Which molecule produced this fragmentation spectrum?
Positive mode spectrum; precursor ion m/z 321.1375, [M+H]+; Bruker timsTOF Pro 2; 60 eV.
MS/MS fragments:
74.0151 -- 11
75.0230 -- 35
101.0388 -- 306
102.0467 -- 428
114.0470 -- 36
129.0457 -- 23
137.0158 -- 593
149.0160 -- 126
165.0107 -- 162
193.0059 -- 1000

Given [M+H]+, one obtains M = 321.1375 - 1.0073 = 320.1302 Da.
Of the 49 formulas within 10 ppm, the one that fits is C17H21ClN2O2 (+3.3 ppm, RDBE 8).
Subformula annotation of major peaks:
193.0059 C10H6ClO2+, loss of C7H16N2
165.0107 C9H6ClO+, loss of C8H16N2O
137.0158 C8H6Cl+, loss of C9H16N2O2
102.0467 C8H6+, loss of C9H16ClN2O2
101.0388 C8H5+, loss of C9H17ClN2O2
Here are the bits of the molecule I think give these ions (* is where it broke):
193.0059 *C(=O)c1oc2ccc(Cl)cc2c1C
165.0107 *c1oc2ccc(Cl)cc2c1C
Verdict: Cc1c(C(=O)N2CCCC(C(C)N)C2)oc2ccc(Cl)cc12 (formula C17H21ClN2O2).
